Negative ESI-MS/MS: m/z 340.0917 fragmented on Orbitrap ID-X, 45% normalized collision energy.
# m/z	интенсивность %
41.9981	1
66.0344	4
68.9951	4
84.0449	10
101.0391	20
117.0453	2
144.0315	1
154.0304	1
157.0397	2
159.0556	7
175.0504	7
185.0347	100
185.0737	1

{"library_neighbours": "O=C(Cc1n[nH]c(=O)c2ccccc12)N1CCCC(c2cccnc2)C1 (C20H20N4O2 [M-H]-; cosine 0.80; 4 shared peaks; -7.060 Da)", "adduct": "[M-H]-", "formula": "C15H14F3N3O3", "precursor_ion": "C15H13F3N3O3-", "rdbe": "9", "smiles": "c1(=O)[nH]nc(CC(=O)N2CCOC(C(F)(F)F)C2)c2ccccc12"}
